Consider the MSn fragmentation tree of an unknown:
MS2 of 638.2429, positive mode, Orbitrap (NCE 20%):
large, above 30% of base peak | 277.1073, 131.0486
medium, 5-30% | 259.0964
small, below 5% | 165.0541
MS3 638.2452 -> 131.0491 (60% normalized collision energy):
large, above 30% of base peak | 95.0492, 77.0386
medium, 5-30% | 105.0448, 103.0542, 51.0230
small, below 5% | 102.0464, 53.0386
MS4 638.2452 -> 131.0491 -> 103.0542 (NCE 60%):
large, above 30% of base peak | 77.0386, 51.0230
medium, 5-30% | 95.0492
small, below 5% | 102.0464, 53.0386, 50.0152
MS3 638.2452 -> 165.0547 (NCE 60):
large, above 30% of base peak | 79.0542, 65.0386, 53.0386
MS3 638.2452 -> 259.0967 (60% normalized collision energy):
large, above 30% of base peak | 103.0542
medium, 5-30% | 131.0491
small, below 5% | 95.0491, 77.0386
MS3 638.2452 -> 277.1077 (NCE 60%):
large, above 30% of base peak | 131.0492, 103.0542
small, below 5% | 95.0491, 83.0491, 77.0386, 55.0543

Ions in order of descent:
C30H40NO14+ -(C21H33NO13)-> C9H7O+ -(CO)-> C8H7+
C30H40NO14+ -(C21H31NO11)-> C9H9O3+
C30H40NO14+ -(C15H25NO10)-> C15H15O4+
C30H40NO14+ -(C15H23NO9)-> C15H17O5+
Question: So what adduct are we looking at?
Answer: [M+NH4]+
Question: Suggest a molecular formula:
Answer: C30H36O14
Question: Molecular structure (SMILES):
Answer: CC1=CC(=O)C2(OC3OC(C)C(O)C(O)C3OC(=O)C=Cc3ccccc3)C=COC(OC3OC(CO)C(O)C(O)C3O)C12
